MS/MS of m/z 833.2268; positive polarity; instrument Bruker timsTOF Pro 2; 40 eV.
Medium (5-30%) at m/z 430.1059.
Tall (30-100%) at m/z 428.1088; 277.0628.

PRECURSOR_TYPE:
[2M+Na]+
Monoisotopic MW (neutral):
405.1181
Give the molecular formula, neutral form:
C19H23N3O3S2
2D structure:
Cc1nc2c(s1)C(N(C)S(=O)(=O)c1cccc(C(=O)NC3CC3)c1)CCC2
